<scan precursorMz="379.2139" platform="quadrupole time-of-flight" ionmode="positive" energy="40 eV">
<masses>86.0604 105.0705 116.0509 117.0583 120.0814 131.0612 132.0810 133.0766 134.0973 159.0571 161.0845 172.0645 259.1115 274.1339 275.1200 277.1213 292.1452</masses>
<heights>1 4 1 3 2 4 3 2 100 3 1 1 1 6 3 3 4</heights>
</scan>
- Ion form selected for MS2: [M+H]+
- Which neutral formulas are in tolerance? C22H26N4O2 (+2.8 ppm), C22H34OS2 (+4.0 ppm), C17H32FN2O4P (-4.6 ppm), C19H27F5N2 (-7.4 ppm), C16H31FN4O3S (-9.2 ppm); 51 CHNOPSFCl formulas within 10 ppm
- Predicted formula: C22H26N4O2
- Major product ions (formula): 292.1452 C18H18N3O+; 274.1339 C18H16N3+; 134.0973 C9H12N+; 131.0612 C8H7N2+; 105.0705 C8H9+
- List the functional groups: tertiary amine, aniline nitrogen, benzene ring, morpholine
- Translate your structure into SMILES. Cc1cccc(C)c1NCc1nc(-c2ccc(CN3CCOCC3)cc2)no1
